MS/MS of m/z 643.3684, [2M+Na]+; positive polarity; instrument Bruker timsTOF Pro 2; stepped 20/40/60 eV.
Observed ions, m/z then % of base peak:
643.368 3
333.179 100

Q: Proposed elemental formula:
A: C16H26N2O4
Q: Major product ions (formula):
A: 333.179 C16H26N2NaO4+
Q: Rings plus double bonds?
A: 5
